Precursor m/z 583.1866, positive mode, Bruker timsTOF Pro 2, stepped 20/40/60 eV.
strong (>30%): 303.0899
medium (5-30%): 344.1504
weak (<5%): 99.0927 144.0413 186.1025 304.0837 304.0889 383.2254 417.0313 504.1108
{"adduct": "[2M+Na]+", "neutral_mass": "280.0994", "formula": "C12H16N4O2S", "groups": "sulfonamide; pyridine; imidazole", "smiles": "S(=O)(=O)(c1cn(C)c(C)n1)N(CC)c1ccncc1"}
